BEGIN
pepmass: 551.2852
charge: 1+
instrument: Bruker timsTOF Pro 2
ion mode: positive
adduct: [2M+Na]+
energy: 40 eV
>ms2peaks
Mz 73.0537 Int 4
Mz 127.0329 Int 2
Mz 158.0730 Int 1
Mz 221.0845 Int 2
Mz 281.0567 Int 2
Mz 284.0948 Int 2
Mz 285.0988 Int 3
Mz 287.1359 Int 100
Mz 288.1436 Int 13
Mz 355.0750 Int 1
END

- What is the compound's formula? C14H20N2O3
- For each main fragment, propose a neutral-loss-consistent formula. 287.1359 C14H20N2NaO3+
